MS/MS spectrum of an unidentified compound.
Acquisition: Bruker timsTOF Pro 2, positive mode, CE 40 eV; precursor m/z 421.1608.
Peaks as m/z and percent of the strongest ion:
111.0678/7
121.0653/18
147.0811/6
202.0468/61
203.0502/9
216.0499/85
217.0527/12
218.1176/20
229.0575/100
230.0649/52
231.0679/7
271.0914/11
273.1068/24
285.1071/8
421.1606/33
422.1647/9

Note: [M+H]+ assumed; M = 421.1608 - 1.0073 = 420.1535 Da.
Accurate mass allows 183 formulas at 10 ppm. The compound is C19H19F3N6O2 (+3.2 ppm, 12 rings plus double bonds).
Top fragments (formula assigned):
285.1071 C11H12F3N6+, loss of C8H8O2
273.1068 C10H12F3N6+, loss of C9H8O2
271.0914 C10H10F3N6+, loss of C9H10O2
230.0649 C8H7F3N5+, loss of C11H13NO2
218.1176 C13H16NO2+, loss of C6H4F3N5
216.0499 C7H5F3N5+, loss of C12H15NO2
121.0653 C8H9O+, loss of C11H11F3N6O
Fragment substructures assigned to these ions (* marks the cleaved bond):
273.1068 *N1CCN(c2cc(C(F)(F)F)nc3ncnn23)CC1
271.0914 *N1CCN(c2cc(C(F)(F)F)nc3ncnn23)CC1
218.1176 *CCN(CC*)C(=O)COc1ccc(C)cc1
121.0653 *COc1ccc(C)cc1
So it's Cc1ccc(OCC(=O)N2CCN(c3cc(C(F)(F)F)nc4ncnn34)CC2)cc1, which fits C19H19F3N6O2.
